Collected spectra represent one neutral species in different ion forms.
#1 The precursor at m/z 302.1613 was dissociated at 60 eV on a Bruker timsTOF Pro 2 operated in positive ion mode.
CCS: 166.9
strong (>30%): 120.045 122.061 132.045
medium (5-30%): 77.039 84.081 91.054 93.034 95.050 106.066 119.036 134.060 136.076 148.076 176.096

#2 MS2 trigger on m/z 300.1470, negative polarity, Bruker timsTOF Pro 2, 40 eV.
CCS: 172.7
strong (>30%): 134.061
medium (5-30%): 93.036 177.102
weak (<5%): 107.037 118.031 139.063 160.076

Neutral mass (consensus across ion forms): 301.1540 from 302.1613 as [M+H]+, 301.1543 from 300.1470 as [M-H]-
Formula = C15H19N5O2
Fragments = from the [M-H]- precursor, 177.102 C10H13N2O-; 139.063 C5H7N4O-; 134.061 C8H8NO-; 107.037 C4H3N4-; 93.036 C6H5O-
Smiles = CC(C(=O)N1CCN(c2ccccc2O)CC1)n1cncn1
